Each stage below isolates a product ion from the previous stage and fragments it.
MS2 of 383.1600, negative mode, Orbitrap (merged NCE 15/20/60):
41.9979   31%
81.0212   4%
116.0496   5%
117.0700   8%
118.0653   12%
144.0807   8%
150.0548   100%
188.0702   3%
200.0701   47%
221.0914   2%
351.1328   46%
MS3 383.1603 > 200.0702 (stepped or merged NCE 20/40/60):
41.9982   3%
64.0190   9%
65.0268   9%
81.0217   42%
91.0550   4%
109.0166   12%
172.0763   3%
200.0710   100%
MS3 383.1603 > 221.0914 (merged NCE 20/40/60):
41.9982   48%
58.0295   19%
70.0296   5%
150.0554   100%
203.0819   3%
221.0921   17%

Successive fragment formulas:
C21H23N2O5- -(C9H13NO3)-> C12H10NO2-
PRECURSOR_TYPE: [M-H]-
Top-ranked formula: C21H24N2O5
Molecular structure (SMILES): COC(=O)C(Cc1ccccc1)NC(=O)CCNC(=O)c1cccc(OC)c1
